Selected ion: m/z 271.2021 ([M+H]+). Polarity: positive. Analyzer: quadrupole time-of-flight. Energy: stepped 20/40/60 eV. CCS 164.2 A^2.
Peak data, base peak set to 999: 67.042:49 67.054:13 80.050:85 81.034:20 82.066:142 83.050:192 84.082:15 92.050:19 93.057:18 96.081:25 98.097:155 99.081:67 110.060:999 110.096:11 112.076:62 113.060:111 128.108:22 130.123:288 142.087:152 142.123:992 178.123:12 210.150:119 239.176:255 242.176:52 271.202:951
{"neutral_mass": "270.1943", "formula": "C14H26N2O3", "precursor_ion": "C14H27N2O3+", "fragments": "239.176 C13H23N2O2+, 142.123 C8H16NO+, 142.087 C7H12NO2+, 130.123 C7H16NO+, 110.060 C6H8NO+, 98.097 C6H12N+, 83.050 C5H7O+, 82.066 C5H8N+", "groups": "amide, methoxy, secondary amine, piperidine, pyrrolidine", "smiles": "C1CC(C)C(OC)CN1C(=O)C1(COC)CCNC1"}
